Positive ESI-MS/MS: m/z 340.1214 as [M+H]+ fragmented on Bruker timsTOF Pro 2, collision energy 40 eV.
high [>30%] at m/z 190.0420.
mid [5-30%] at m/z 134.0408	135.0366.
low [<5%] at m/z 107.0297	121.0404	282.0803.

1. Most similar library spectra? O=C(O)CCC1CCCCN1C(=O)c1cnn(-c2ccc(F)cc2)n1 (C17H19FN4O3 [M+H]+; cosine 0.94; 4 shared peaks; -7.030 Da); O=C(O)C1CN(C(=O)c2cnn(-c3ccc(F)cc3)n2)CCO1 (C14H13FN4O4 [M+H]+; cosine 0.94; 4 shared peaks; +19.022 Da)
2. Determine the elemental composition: C17H14FN5O2
3. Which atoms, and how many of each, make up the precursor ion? C17H15FN5O2+
4. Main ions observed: 190.0420 C9H5FN3O+
5. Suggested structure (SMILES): CC1CN(C(=O)c2cnn(-c3ccc(F)cc3)n2)c2cccnc2O1
